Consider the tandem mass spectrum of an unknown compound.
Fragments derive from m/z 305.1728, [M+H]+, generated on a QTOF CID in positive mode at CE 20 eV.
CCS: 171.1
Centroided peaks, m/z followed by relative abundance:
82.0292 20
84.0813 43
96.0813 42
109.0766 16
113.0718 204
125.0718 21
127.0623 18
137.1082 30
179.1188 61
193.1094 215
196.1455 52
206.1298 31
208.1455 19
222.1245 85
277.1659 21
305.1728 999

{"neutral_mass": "304.1648", "precursor_ion": "C14H21N6O2+", "fragments": "222.1245 C11H16N3O2+; 196.1455 C10H18N3O+; 193.1094 C9H13N4O+; 179.1188 C10H15N2O+; 113.0718 C5H9N2O+", "formula": "C14H20N6O2", "rdbe": "8", "groups": "amide; pyrazole", "smiles": "C(=O)(NC1CCCC1Oc1cnn(CC)c1)c1cnnn1C", "name": "N-[(1S,2R)-2-[(1-ethyl-1H-pyrazol-4-yl)oxy]cyclopentyl]-1-methyl-1H-1,2,3-triazole-5-carboxamide"}
